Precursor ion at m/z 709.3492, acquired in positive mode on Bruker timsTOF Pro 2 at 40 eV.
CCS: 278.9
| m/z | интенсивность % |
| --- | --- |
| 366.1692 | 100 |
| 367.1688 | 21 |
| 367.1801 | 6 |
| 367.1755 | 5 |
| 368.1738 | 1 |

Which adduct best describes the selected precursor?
[2M+Na]+
Determine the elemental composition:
C21H21N5
Unsaturation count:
14
